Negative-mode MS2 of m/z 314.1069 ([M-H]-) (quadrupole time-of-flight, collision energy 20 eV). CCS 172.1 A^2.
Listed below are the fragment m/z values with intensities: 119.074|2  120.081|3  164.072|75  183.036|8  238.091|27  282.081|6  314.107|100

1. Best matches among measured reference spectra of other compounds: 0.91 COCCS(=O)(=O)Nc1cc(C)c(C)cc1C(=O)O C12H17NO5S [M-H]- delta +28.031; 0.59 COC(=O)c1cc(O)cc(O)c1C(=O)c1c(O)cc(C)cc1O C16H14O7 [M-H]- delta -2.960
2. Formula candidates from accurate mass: C14H21NO5S (+0.4 ppm), C10H15ClFN9 (+6.0 ppm), C12H18FN5O2S (-7.5 ppm), C14H18FNO6 (+7.5 ppm); 43 CHNOPSFCl formulas within 10 ppm
3. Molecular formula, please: C14H21NO5S
4. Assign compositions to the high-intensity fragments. 282.081 C13H16NO4S-; 238.091 C12H16NO2S-; 183.036 C8H9NO2S-; 164.072 C9H10NO2-
5. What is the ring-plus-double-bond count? 5
6. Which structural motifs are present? carboxylic acid; methoxy; aniline nitrogen; sulfonamide; benzene ring
7. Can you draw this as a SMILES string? O(C)C(C)(C)CS(=O)(=O)Nc1cc(C)c(C)cc1C(=O)O
